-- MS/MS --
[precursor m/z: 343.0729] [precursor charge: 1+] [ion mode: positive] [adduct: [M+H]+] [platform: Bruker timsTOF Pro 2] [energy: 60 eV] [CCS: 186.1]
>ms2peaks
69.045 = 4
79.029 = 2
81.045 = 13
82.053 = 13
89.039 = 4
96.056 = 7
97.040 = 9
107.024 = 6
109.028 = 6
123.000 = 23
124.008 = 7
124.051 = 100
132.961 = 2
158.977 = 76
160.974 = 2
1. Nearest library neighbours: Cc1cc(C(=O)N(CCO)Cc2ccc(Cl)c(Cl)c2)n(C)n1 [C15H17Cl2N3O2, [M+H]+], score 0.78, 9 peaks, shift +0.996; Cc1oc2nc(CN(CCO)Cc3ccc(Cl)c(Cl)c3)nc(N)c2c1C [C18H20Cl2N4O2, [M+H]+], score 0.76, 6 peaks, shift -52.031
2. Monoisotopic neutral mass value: 342.0650
3. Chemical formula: C14H16Cl2N4O2
4. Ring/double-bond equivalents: 8
5. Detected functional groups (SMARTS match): alcohol; urea; benzene ring; pyrazole; aryl chloride
6. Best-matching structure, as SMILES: Cn1cc(NC(=O)N(CCO)Cc2ccc(Cl)c(Cl)c2)cn1
7. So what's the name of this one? 1-[(3,4-dichlorophenyl)methyl]-1-(2-hydroxyethyl)-3-(1-methyl-1H-pyrazol-4-yl)urea
